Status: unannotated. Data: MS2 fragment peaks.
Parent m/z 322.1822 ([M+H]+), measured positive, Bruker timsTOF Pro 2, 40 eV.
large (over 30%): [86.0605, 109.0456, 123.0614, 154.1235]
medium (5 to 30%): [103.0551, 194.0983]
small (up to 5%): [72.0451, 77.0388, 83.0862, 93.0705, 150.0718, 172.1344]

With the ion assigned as [M+H]+, the free molecule has mass 322.1822 - 1.0073 = 321.1749.
Of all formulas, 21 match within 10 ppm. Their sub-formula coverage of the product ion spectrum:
C11H24FN7OS +0.7 ppm, 88%
C18H24FNO3 +2.8 ppm, 93%
C12H25FN5O2P +6.0 ppm, 96%
C11H21F2N7O2 +7.6 ppm, 90%
C13H22F3N5O -8.5 ppm, 88%
Result: C18H24FNO3 (+2.8 ppm, RDBE 7). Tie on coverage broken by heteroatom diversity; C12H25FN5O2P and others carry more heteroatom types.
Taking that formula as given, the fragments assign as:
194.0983 C11H13FNO+, loss of C7H12O2
172.1344 C9H18NO2+, loss of C9H7FO
154.1235 C9H16NO+, loss of C9H9FO2
123.0614 C8H8F+, loss of C10H17NO3
109.0456 C7H6F+, loss of C11H19NO3; fluorobenzyl
86.0605 C4H8NO+, loss of C14H17FO2
72.0451 C3H6NO+, loss of C15H19FO2
Bond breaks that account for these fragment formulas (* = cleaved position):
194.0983 *CCN(*)C(=O)CCc1ccc(F)cc1
172.1344 *N1CCOCC1C1CCCC1O
154.1235 *C1CCCC1C1COCCN1*
123.0614 *CCc1ccc(F)cc1
Note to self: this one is N1(C(=O)CCc2ccc(F)cc2)CCOCC1C1CCCC1O, C18H24FNO3.
